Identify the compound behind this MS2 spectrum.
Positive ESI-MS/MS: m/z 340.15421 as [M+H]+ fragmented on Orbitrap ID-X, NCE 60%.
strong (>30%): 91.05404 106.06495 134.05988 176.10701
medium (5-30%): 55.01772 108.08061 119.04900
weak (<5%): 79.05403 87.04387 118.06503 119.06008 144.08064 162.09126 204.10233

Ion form [M+H]+; neutral M computed as 340.15421 - 1.0073 = 339.1469.
How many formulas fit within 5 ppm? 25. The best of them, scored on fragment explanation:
C20H21NO4 -0.4 ppm, 99%
C15H22ClN5O2 +2.2 ppm, 100%
C13H21N7O2S -2.4 ppm, 100%
Tied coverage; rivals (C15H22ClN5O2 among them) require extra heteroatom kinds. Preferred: C20H21NO4, -0.4 ppm, RDBE 11.
So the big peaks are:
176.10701 C11H14NO+, loss of C9H8O3
134.05988 C8H8NO+, loss of C12H14O3
108.08061 C7H10N+, loss of C13H12O4
106.06495 C7H8N+, loss of C13H14O4
91.05404 C7H7+, loss of C13H15NO4
Annotated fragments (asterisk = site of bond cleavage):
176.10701 *CCCC(=O)Nc1ccc(C)cc1
134.05988 *C(=O)Nc1ccc(C)cc1
108.08061 *Nc1ccc(C)cc1
106.06495 *Nc1ccc(C)cc1
Final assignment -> 2-Oxo-2-phenylethyl 5-oxo-5-(4-toluidino)pentanoate, C20H21NO4, Cc1ccc(NC(=O)CCCC(=O)OCC(=O)c2ccccc2)cc1
